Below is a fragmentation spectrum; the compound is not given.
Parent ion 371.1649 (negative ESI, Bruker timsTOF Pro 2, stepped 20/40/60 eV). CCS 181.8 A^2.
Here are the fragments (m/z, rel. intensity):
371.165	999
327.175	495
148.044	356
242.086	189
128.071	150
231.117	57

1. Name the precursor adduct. [M-H]-
2. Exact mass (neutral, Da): 372.1719
3. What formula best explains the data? C17H28N2O5S
4. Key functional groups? carboxylic acid, amide, sulfonamide, piperidine
5. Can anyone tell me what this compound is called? 1-[(1-cyclopentanecarbonylpiperidin-3-yl)sulfonyl]piperidine-3-carboxylic acid
6. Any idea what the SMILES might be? C1CC(S(=O)(=O)N2CCCC(C(=O)O)C2)CN(C(=O)C2CCCC2)C1
